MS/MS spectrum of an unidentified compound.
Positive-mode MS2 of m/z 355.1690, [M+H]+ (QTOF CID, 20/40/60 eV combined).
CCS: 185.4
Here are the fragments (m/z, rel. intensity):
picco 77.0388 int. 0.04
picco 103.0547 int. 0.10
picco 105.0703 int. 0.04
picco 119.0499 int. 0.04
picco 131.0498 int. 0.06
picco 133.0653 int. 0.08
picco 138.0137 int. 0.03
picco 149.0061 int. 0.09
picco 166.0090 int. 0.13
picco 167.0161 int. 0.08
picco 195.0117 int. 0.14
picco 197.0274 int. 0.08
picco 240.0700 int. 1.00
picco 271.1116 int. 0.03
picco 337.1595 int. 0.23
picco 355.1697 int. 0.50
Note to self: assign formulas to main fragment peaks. 337.1595 C17H25N2O3S+; 240.0700 C11H14NO3S+; 197.0274 C9H9O3S+; 195.0117 C9H7O3S+; 167.0161 C8H7O2S+; 166.0090 C8H6O2S+; 149.0061 C8H5OS+; 103.0547 C8H7+. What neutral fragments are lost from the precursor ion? H2O (water) to 337.1595. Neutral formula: C17H26N2O4S. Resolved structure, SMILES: O=C(c1cc(C)c(C)c(S(=O)(=O)N(C)C)c1)N(C)C1CCCC1O.
